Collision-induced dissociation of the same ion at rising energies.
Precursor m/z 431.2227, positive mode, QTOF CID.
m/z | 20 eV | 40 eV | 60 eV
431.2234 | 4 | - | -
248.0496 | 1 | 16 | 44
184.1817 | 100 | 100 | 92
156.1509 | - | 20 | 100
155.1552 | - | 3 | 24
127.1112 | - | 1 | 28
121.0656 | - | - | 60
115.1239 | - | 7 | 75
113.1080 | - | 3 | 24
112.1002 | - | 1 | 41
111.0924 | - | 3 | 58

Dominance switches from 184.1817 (C10H22N3+) to 156.1509 (C8H18N3+) across the collision energy range.
Ionized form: [M+H]+. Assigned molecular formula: C21H30N6O2S. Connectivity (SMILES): CCN1CCN(C2CCN(C(=O)Nc3nnc(Cc4cccc(OC)c4)s3)C2)CC1.
